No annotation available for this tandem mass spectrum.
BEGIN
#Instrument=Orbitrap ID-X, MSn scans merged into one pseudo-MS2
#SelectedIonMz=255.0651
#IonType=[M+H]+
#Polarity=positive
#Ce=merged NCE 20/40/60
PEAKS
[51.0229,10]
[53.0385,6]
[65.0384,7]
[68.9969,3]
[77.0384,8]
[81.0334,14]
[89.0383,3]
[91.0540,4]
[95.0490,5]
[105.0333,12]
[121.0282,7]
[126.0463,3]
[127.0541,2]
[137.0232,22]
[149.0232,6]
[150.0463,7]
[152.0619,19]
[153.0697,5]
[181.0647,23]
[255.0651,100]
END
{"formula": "C15H10O4", "np_class": "Shikimates and Phenylpropanoids > Flavonoids > Flavonols", "smiles": "O=c1c(O)c(-c2ccccc2)oc2cc(O)ccc12", "name": "3,7-dihydroxyflavone"}
